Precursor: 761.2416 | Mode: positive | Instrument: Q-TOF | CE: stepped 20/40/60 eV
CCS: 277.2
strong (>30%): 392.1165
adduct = [2M+Na]+
neutral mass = 369.1259
formula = C18H19N5O2S
rdbe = 12
